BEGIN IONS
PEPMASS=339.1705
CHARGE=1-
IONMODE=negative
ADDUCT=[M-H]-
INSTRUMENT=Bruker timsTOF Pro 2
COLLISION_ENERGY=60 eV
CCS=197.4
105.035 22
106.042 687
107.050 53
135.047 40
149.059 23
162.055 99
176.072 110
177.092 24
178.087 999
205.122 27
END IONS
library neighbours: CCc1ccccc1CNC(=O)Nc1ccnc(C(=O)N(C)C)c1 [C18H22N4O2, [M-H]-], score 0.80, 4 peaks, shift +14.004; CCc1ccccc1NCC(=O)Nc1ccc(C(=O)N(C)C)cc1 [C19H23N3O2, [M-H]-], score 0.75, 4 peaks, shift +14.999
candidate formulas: C16H28F3O2P (-0.4 ppm), C20H24N2O3 (-2.7 ppm), C15H24N4O5 (+9.1 ppm); 42 CHNOPSFCl formulas within 10 ppm
formula: C20H24N2O3
fragments: 178.087 C10H12NO2-, 176.072 C10H10NO2-, 162.055 C9H8NO2-, 135.047 C8H7O2-, 107.050 C7H7O-, 106.042 C7H6O-
smiles: Cc1ccc(NC(=O)COc2cc(C(=O)N(C)C)ccc2C)cc1C
